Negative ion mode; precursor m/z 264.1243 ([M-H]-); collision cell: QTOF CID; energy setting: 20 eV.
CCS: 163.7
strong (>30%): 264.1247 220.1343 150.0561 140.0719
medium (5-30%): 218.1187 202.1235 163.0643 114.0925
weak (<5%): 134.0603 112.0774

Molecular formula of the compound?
C14H19NO4
Structural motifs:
carboxylic acid, imide
Which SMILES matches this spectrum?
CC(C)CC(C(=O)O)N1C(=O)C2CC=CCC2C1=O
What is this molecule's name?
2-(1,3-dioxo-2,3,3a,4,7,7a-hexahydro-1H-isoindol-2-yl)-4-methylpentanoic acid
